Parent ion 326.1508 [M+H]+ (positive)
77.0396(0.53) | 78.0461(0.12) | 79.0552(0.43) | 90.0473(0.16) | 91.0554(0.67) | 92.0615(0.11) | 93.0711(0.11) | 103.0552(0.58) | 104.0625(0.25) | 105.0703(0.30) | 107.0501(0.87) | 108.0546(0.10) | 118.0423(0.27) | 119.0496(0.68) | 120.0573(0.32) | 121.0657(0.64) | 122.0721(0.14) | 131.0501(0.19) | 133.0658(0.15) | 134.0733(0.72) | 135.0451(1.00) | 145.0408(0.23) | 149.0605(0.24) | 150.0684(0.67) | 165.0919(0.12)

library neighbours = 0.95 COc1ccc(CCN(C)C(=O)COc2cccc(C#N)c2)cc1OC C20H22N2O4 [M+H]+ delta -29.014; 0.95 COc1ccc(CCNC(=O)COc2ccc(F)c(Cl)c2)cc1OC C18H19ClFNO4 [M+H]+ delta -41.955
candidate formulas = C15H20FN3O4 (-0.8 ppm), C18H19N3O3 (+2.7 ppm), C17H24ClNO3 (-2.9 ppm); 38 CHNOPSFCl formulas within 10 ppm
formula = C18H19N3O3
diagnostic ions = 121.0657 = methoxybenzyl, 107.0501 = hydroxybenzyl, 91.0554 = benzyl/tropylium, 77.0396 = phenyl
rdbe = 11
smiles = COc1ccc(CCNc2nc3ccccc3c(=O)[nH]2)cc1OC
instrument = Bruker timsTOF Pro 2
collision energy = 60 eV
ccs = 168.7
